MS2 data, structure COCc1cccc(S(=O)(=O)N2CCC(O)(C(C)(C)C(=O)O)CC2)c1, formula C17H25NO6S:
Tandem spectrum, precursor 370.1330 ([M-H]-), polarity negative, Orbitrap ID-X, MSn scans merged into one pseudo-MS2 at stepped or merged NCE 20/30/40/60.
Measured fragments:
x = [41.0031, 69.0344, 87.0446, 200.0385, 282.0801, 370.1324]
y = [2, 15, 100, 3, 11, 52]
ann = ["C2HO-", "C4H5O-", "C4H7O2-", "C8H10NO3S-", "C13H16NO4S-", "C17H24NO6S-"]
